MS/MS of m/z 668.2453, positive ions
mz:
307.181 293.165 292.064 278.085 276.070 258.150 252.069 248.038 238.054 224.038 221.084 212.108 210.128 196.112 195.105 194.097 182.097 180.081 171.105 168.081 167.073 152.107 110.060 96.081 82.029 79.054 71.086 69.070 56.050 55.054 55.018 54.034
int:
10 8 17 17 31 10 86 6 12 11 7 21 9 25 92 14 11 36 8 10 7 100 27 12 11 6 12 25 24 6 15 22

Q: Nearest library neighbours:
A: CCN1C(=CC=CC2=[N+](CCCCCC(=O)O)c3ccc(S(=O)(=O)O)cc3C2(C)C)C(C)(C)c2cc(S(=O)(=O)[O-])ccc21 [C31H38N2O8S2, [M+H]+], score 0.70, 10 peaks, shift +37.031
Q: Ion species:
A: [M]+
Q: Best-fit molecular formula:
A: C34H42N3O7S2+
Q: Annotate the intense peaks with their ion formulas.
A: 276.070 C14H14NO3S+, 252.069 C12H14NO3S+, 152.107 C9H14NO+, 110.060 C6H8NO+, 69.070 C5H9+
Q: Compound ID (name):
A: Cy3-YNE
Q: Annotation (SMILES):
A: C#CCNC(=O)CCCCC[N+]1=C(C=CC=C2N(CC)c3ccc(S(=O)(=O)O)cc3C2(C)C)C(C)(C)c2cc(S(=O)(=O)O)ccc21
Q: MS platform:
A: Orbitrap ID-X
Q: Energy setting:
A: 60% (normalized)
